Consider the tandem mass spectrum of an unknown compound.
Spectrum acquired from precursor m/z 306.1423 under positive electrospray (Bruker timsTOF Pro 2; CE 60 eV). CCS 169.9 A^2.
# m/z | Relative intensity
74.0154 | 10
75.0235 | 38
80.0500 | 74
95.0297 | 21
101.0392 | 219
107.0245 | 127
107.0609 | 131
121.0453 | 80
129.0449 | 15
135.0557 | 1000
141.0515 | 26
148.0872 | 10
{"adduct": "[M+H]+", "formula": "C16H17F2N3O", "smiles": "CC(c1cc(F)ccc1F)N(C)C(=O)c1cn2c(n1)CCC2"}
